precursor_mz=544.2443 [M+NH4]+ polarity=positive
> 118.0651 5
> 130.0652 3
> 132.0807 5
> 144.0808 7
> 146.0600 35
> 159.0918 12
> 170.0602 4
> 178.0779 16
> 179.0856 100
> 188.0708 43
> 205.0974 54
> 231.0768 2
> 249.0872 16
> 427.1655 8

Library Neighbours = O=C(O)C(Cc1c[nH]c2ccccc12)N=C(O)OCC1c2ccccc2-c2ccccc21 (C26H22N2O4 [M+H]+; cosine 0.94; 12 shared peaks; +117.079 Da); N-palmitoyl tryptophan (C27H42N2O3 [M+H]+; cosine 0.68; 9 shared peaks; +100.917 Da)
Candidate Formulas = C31H30N2O6 (+0.2 ppm), C15H36ClFN8O7S (+0.9 ppm), C21H43Cl2F2N2O2PS (-4.4 ppm); 205 CHNOPSFCl formulas within 5 ppm
Formula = C31H30N2O6
Precursor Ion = C31H34N3O6+
Class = Benzenoids > Fluorenes
Smiles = CC(C)(C)OC(=O)n1cc(CC(NC(=O)OCC2c3ccccc3-c3ccccc32)C(=O)O)c2ccccc21
Name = Fmoc-D-Trp(Boc)-OH
Instrument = Orbitrap ID-X
Collision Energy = merged NCE 15/20/60
